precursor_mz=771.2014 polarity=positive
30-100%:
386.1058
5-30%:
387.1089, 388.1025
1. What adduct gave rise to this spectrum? [2M+H]+
2. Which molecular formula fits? C20H19NO5S
3. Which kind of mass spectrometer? Bruker timsTOF Pro 2
4. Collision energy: 20 eV
5. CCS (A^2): 257.8
